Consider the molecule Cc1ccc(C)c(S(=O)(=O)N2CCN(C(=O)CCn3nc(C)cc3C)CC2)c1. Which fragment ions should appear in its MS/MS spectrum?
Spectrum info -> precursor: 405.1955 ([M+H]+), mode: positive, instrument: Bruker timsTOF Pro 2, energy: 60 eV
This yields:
97.076 999
105.070 224
109.076 76
85.076 75
151.087 61
79.054 42
77.038 28
103.055 26
86.084 25
83.060 23
255.117 22
68.050 21
CCS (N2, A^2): 189.9
